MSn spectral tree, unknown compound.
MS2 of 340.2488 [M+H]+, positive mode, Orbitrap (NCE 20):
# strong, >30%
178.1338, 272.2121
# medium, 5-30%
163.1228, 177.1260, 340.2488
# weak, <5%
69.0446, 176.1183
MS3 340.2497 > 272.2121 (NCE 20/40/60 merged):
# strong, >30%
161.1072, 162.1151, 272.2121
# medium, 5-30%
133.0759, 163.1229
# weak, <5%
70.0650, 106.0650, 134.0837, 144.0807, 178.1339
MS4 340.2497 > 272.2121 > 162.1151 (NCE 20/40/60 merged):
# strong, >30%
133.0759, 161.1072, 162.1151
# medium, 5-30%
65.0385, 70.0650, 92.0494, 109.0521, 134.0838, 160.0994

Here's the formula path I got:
C20H30N5+ -(C3H4N2)-> C17H26N3+ -(C7H12N)-> C10H14N2+
1. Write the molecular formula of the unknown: C20H29N5
2. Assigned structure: c1cc(CNC(c2ncc[nH]2)C2CCCCC2)cc(N2CCCC2)n1
